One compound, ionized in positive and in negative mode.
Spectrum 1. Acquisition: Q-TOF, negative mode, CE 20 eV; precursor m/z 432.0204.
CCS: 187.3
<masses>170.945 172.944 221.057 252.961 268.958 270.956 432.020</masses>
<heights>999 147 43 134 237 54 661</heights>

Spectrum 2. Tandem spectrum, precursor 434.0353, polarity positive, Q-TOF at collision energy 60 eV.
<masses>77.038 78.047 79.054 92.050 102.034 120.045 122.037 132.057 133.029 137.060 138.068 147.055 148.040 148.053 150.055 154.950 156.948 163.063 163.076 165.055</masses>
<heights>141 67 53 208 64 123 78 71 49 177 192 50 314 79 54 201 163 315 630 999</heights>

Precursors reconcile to 433.0277 from 432.0204 as [M-H]-, 433.0280 from 434.0353 as [M+H]+.
1. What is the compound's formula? C18H16BrN3O5
2. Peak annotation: from the [M-H]- precursor, 170.945 C6H4BrO-
3. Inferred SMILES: COc1ccc(-c2nonc2NC(=O)COc2ccc(Br)cc2)cc1OC
